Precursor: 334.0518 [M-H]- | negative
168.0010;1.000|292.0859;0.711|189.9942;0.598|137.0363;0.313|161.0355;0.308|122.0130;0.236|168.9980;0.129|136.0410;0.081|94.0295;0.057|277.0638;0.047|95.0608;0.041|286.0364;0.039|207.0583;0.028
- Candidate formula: C14H11ClFN5O2
- Best-matching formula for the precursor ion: C14H10ClFN5O2-
- Fragment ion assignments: 137.0363 C6H5N2O2-, 95.0608 C5H7N2-, 94.0295 C5H4NO-
- Substructures: amide; benzene ring; aryl fluoride; aryl chloride; alkyne
- Putative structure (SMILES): C#CCC(NC(=O)c1cn(-c2cccc(Cl)c2F)nn1)C(N)=O
- Exam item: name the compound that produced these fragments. 2-{[1-(3-chloro-2-fluorophenyl)-1H-1,2,3-triazol-4-yl]formamido}pent-4-ynamide
- Which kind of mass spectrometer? Bruker timsTOF Pro 2
- Collision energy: 20 eV
- CCS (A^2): 184.8
